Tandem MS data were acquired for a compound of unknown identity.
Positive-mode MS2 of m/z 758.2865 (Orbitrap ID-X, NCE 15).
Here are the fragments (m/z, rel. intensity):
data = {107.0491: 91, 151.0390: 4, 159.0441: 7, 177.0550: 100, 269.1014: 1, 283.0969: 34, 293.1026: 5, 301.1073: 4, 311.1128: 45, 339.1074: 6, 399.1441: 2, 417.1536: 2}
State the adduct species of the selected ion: [M+NH4]+
Ion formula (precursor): C34H48NO18+
What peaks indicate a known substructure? 177.0550 = feruloyl acylium, 107.0491 = hydroxybenzyl
Chemical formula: C34H44O18
Sum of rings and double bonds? 13
Ontology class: Organooxygen compounds / Carbohydrates and carbohydrate conjugates
Annotated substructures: ester; phenol; alcohol; methoxy; glycoside; benzene ring
Putative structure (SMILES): COc1cc(C=CC(=O)OC(C)(C)C(OC2OC(CO)C(O)C(O)C2O)C(=O)OCc2ccc(OC3OC(CO)C(O)C(O)C3O)cc2)ccc1O
